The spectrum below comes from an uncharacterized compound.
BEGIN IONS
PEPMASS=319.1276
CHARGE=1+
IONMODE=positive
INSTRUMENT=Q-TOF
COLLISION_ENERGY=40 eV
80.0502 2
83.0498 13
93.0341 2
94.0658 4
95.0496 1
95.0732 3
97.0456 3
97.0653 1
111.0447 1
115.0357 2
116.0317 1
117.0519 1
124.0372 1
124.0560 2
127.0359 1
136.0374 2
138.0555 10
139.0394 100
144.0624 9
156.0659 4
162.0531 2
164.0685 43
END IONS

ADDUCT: [M+H]+
NEUTRAL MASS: 318.1191
PRECURSOR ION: C14H18F3N2O3+
FRAGMENTS: 164.0685 C7H9F3N+, 156.0659 C7H10NO3+, 144.0624 C7H8F2N+, 139.0394 C7H7O3+, 95.0732 C6H9N+, 83.0498 C5H7O+
FORMULA: C14H17F3N2O3
RDBE: 6
GROUPS: amide, alcohol, secondary amine, piperidine, pyrrolidine, furan, trifluoromethyl
SMILES: Cc1cc(CO)oc1C(=O)NCC12CNCC1(C(F)(F)F)C2
